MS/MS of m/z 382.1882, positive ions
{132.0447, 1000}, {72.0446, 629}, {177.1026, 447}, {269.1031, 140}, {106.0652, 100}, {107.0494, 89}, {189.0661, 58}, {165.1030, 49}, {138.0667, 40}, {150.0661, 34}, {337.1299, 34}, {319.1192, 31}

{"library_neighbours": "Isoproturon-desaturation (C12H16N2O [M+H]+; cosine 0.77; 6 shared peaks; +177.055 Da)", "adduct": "[M+H]+", "candidate_formulas": "C13H29ClN7O2P (+0.1 ppm), C20H23N5O3 (+2.2 ppm), C17H27N5O3S (-6.7 ppm), C18H30F3NS2 (+9.8 ppm); 60 CHNOPSFCl formulas within 10 ppm", "formula": "C20H23N5O3", "fragments": "269.1031 C14H13N4O2+; 177.1026 C10H13N2O+; 132.0447 C8H6NO+; 106.0652 C7H8N+; 72.0446 C3H6NO+", "smiles": "CN(C)C(=O)Nc1ccc(CNC(=O)c2ccnc(NC(=O)C3CC3)c2)cc1", "instrument": "Bruker timsTOF Pro 2", "collision_energy": "40 eV", "ccs": "187.5"}
